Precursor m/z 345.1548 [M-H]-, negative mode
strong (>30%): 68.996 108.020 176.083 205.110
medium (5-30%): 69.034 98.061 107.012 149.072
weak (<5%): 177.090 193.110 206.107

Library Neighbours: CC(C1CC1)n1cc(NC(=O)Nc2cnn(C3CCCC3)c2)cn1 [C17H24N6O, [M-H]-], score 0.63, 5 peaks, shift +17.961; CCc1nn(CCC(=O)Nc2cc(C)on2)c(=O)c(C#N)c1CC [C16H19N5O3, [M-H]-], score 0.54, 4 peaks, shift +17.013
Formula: C15H21F3N4O2
Smiles: CC(C1CC1)n1cc(NC(=O)N2CCC(O)(C(F)(F)F)CC2)cn1
Name: N-[1-(1-cyclopropylethyl)-1H-pyrazol-4-yl]-4-hydroxy-4-(trifluoromethyl)piperidine-1-carboxamide
Instrument: Bruker timsTOF Pro 2
Collision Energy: 40 eV
Ccs: 183.7
